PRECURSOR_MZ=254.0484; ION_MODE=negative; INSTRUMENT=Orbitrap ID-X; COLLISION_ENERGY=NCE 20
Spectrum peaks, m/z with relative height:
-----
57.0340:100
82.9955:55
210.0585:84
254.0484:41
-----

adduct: [M-H]-
formula: C11H13NO4S
fragments: 210.0585 C10H12NO2S-; 82.9955 C4H3S-; 57.0340 C3H5O-
groups: carboxylic acid; amide; morpholine; thiophene
smiles: O=C(O)CC1COCCN1C(=O)c1cccs1
